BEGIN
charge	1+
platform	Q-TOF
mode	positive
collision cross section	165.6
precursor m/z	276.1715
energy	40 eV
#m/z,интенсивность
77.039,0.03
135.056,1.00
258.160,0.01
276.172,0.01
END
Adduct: [M+H]+
Candidate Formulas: C8H21N9S (+0.6 ppm), C15H21N3O2 (+3.1 ppm), C14H26ClNO2 (-3.6 ppm), C10H21F4N3O (+7.8 ppm), C12H25N3O2S (-9.2 ppm); 9 CHNOPSFCl formulas within 10 ppm
Formula: C15H21N3O2
Precursor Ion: C15H22N3O2+
Fragments: 135.056 C7H7N2O+
Name: 2-{4H,5H,6H-pyrrolo[1,2-b]pyrazole-2-carbonyl}-octahydro-1H-isoindol-5-ol
Smiles: C1C2CC(O)CCC2CN1C(=O)c1cc2n(n1)CCC2
